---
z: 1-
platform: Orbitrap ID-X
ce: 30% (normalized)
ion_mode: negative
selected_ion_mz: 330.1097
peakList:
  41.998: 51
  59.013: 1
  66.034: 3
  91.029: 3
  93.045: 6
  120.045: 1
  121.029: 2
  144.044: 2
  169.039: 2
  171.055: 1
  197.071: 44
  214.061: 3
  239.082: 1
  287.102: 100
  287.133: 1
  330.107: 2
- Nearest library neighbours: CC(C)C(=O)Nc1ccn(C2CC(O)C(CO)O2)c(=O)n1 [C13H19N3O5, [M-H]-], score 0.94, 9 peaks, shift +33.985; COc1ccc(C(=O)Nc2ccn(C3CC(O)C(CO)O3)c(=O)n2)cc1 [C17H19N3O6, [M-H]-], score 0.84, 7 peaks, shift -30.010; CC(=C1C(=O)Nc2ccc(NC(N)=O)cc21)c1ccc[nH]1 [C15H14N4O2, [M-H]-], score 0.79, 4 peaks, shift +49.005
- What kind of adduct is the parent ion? [M-H]-
- Which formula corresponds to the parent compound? C16H17N3O5
- Fragment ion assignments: 41.998 CNO-
- Chemical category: Pyrimidine nucleosides / Pyrimidine 2-deoxyribonucleosides
- Structure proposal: O=C(Nc1ccn(C2CC(O)C(CO)O2)c(=O)n1)c1ccccc1
- Which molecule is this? N4-Benzoyl-2'-deoxycytidine
